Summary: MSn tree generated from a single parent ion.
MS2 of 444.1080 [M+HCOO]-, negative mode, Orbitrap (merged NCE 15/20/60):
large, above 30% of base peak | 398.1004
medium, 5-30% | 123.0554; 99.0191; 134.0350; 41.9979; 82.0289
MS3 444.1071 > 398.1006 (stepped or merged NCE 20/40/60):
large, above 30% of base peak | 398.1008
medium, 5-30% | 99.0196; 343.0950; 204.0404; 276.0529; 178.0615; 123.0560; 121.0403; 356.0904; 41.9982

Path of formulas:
C20H19ClN5O5- -(CH2O2)-> C19H17ClN5O3-
Molecular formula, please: C19H18ClN5O3. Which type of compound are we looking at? Indoles and derivatives / Indoles. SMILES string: c1(=O)c2noc(C)c2c(C)nn1CC(=O)NCCc1c[nH]c2ccc(Cl)cc12. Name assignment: N-[2-(5-CHLORO-1H-INDOL-3-YL)ETHYL]-2-{3,4-DIMETHYL-7-OXO-6H,7H-[1,2]OXAZOLO[3,4-D]PYRIDAZIN-6-YL}ACETAMIDE.
